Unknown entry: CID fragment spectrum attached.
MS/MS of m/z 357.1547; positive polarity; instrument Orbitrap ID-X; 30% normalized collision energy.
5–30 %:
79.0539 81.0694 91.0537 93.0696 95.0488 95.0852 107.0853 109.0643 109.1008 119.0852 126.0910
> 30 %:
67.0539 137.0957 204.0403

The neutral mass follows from [M+H]+ as 357.1547 - 1.0073 = 356.1474 Da.
Mass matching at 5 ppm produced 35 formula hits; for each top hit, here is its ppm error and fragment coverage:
C12H21N8O3P 0.0 ppm, 100%
C13H21ClN8O2 -0.5 ppm, 100%
C11H17FN10O3 +1.4 ppm, 100%
C18H20N4O4 -2.9 ppm, 100%
Parsimony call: C18H20N4O4 (-2.9 ppm, RDBE 11) beats C12H21N8O3P, which covers the fragments equally but needs more heteroatom kinds.
The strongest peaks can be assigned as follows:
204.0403 C9H6N3O3+, loss of C9H15NO
137.0957 C9H13O+, loss of C9H8N4O3
126.0910 C7H12NO+, loss of C11H9N3O3
109.1008 C8H13+, loss of C10H8N4O4
107.0853 C8H11+, loss of C10H10N4O4
91.0537 C7H7+, loss of C11H14N4O4
81.0694 C6H9+, loss of C12H12N4O4
79.0539 C6H7+, loss of C12H14N4O4
67.0539 C5H7+, loss of C13H14N4O4
Cleavage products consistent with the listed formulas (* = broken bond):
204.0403 *C(=O)c1cc(C)c2c(=O)[nH]c(=O)[nH]c2n1
137.0957 *C1C2CCOC2C12CCC2
Best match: Cc1cc(C(=O)NC2C3CCOC3C23CCC3)nc2[nH]c(=O)[nH]c(=O)c12 [C18H20N4O4]
